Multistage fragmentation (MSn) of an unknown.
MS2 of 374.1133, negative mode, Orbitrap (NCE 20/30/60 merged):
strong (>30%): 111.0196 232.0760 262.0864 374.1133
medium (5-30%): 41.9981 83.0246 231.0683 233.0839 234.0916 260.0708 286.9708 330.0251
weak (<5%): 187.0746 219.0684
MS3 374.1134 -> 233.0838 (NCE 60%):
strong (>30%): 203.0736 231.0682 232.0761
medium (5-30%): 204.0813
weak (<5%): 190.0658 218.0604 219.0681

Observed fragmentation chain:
C21H16N3O4- -(C5H5N2O3)-> C16H11NO-
adduct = [M-H]-
formula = C21H17N3O4
class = Indoles and derivatives / Pyridoindoles
name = Nortadalafil
smiles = C1NC(=O)C2Cc3c([nH]c4ccccc34)C(c3ccc4c(c3)OCO4)N2C1=O
